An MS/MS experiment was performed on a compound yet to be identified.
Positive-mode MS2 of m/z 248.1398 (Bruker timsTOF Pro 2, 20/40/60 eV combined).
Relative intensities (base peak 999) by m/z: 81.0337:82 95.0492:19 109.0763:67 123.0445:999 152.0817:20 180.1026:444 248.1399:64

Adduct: [M+H]+
Formula: C13H17N3O2
Smiles: Cc1cc(C(=O)NCCCn2cccn2)c(C)o1
